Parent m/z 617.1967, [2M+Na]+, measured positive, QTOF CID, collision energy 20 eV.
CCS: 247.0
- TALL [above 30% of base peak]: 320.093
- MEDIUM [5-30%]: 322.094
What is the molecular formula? C14H19NO4S. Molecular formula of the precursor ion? C28H38N2NaO8S2+.
